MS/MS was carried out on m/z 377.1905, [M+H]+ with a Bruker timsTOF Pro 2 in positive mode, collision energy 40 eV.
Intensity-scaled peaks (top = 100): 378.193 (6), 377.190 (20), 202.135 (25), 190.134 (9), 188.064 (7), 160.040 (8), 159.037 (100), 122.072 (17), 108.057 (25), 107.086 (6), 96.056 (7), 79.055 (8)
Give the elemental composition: C18H22F2N6O
Compound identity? 2-[5-(difluoromethyl)-1-methyl-1H-pyrazole-3-carbonyl]-7-(pyrimidin-2-yl)-2,7-diazaspiro[4.5]decane
Structure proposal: Cn1nc(C(=O)N2CCC3(CCCN(c4ncccn4)C3)C2)cc1C(F)F
